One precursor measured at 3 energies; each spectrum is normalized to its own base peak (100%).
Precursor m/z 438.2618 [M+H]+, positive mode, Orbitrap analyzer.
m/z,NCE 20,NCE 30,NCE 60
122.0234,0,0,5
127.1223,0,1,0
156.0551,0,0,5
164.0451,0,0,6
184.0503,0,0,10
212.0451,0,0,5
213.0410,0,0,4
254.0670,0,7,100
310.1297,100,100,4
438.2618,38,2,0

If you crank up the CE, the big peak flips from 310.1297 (C16H16N5O2+) to 254.0670 (C12H8N5O2+).
fragments: 310.1297 C16H16N5O2+, 254.0670 C12H8N5O2+
formula: C23H31N7O2
class: Pyridines and derivatives / Pyrazolylpyridines
smiles: CCCN1CCN(C(=O)c2cnn(-c3cc(-c4nc(C(C)(C)C)no4)ccn3)c2C)CC1
